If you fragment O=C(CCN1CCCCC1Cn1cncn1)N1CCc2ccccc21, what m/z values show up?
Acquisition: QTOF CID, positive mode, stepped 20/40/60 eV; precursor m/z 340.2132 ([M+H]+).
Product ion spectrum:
#	mass	Intensity (%)	Ion
1	81.0701	3	C6H9+
2	82.0652	18	C5H8N+
3	110.0967	79	C7H12N+
4	118.0652	2	C8H8N+
5	128.0499	7	C9H6N+
6	132.0814	2	C9H10N+
7	146.0604	6	C9H8NO+
8	174.0915	7	C11H12NO+
9	179.1298	100	C9H15N4+
10	271.1808	16	C17H23N2O+
11	340.2133	42	C19H26N5O+
